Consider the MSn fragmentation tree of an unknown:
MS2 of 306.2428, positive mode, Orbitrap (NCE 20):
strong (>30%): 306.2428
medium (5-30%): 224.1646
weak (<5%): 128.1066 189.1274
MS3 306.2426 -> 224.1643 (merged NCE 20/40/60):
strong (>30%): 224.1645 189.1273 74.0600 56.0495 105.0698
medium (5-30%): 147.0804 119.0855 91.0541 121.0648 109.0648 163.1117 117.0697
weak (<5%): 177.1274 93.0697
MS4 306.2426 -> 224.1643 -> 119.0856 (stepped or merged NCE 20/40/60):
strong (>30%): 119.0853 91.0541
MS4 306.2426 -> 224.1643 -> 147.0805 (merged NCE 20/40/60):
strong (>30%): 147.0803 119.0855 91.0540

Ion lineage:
C19H32NO2+ -(C6H10)-> C13H22NO2+ -(C4H11NO2)-> C9H11+
C19H32NO2+ -(C6H10)-> C13H22NO2+ -(C3H11NO)-> C10H11O+
- Give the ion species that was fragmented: [M+H]+
- Determine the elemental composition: C19H31NO2
- SMILES: c1(C)ccc(C(C)C)c(OCC(O)CNC2CCCCC2)c1
